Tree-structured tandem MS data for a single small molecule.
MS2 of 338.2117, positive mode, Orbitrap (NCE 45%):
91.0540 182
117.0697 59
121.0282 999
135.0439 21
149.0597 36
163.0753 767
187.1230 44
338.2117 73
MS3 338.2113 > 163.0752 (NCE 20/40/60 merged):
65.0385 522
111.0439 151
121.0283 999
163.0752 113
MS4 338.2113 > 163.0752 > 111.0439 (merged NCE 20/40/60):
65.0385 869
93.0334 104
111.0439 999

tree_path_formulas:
C22H28NO2+ -(C12H17N)-> C10H11O2+ -(C4H4)-> C6H7O2+
Question: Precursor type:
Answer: [M+H]+
Question: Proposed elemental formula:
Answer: C22H27NO2
Question: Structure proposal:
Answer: CCCOc1ccc(C(=O)N2CCC(Cc3ccccc3)CC2)cc1
